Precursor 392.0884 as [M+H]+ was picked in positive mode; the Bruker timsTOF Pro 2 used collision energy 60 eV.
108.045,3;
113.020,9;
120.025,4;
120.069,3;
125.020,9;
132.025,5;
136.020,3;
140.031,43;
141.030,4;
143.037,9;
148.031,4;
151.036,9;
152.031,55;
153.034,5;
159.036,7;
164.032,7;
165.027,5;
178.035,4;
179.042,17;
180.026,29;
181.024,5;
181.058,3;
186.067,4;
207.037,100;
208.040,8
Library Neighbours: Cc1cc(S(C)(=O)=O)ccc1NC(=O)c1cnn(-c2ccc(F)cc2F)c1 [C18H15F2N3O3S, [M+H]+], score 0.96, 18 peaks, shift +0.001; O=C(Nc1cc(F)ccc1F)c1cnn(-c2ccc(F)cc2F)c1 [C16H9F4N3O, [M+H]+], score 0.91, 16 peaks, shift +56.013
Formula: C18H15F2N3O3S
Fragments: 207.037 C10H5F2N2O+, 186.067 C10H8N3O+, 179.042 C9H5F2N2+, 164.032 C9H4F2N+, 113.020 C6H3F2+
Name: 1-(2,4-difluorophenyl)-N-[4-(ethanesulfonyl)phenyl]-1H-pyrazole-4-carboxamide
Smiles: CCS(=O)(=O)c1ccc(NC(=O)c2cnn(-c3ccc(F)cc3F)c2)cc1
